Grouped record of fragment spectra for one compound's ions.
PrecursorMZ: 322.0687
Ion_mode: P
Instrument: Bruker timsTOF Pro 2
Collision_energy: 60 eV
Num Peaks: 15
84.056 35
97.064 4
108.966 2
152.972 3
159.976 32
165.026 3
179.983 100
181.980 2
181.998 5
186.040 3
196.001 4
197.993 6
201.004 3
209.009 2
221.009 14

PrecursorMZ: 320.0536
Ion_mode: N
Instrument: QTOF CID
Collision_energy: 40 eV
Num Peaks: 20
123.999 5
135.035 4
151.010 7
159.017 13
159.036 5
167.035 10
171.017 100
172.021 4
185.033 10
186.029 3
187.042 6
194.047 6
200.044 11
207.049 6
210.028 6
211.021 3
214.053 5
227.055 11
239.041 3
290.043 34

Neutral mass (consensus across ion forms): 321.0614 from 322.0687 as [M+H]+; 321.0609 from 320.0536 as [M-H]-
What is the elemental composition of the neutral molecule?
C11H11ClF3N5O
Base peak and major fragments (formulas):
from the [M-H]- precursor, 290.043 C10H8ClF3N5-, 185.033 C8H4F3N2-, 171.017 C7H2F3N2-, 159.017 C6H2F3N2-
Structural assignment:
Cn1cnnc1C(CO)Nc1ncc(C(F)(F)F)cc1Cl
